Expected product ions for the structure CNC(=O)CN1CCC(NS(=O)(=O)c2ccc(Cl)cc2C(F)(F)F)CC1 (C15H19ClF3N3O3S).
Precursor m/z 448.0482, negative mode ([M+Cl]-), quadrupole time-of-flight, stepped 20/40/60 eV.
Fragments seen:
63.964:4[O2S-] 87.057:3[C3H7N2O-] 139.086:3[C7H11N2O-] 168.114:3[C8H14N3O-] 170.131:4[C8H16N3O-] 178.985:2 178.988:4[C7H3ClF3-] 193.999:14 194.008:3 242.004:4 412.074:100[C15H18ClF3N3O3S-] 413.071:13
Ion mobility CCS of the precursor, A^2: 193.9
